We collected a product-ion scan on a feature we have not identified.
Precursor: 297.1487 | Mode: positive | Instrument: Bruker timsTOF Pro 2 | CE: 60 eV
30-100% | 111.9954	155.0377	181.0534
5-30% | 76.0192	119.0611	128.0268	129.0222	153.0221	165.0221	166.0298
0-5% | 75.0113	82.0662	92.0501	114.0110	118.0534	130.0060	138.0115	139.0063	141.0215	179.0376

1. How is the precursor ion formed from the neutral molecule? [M+H]+
2. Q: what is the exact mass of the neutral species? 296.1404
3. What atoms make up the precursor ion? C14H22ClN4O+
4. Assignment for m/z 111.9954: C5H3ClN+
5. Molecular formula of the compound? C14H21ClN4O
6. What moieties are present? amide, tertiary amine, aniline nitrogen, pyridine, piperazine, aryl chloride
7. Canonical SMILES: CCCNC(=O)CN1CCN(c2cc(Cl)ccn2)CC1
